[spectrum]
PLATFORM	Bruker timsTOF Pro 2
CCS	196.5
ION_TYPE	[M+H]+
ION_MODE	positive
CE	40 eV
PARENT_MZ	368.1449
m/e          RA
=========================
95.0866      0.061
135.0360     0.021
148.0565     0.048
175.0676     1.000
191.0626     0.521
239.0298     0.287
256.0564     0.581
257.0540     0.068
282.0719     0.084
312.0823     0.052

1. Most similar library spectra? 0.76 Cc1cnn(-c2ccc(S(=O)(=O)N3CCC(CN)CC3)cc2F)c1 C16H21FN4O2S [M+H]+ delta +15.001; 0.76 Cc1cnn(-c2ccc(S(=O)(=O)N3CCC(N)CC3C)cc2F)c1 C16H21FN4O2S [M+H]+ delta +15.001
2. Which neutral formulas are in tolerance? C9H24ClF2N7O2S (+2.0 ppm), C17H22FN3O3S (+2.8 ppm), C13H26F4NO2PS (+5.0 ppm), C15H22ClN7S (+8.3 ppm); 83 CHNOPSFCl formulas within 10 ppm
3. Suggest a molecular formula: C17H22FN3O3S
4. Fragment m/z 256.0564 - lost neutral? C7H12O
5. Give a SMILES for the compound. Cc1cnn(-c2ccc(S(=O)(=O)NC3CCOC(C)(C)C3)cc2F)c1
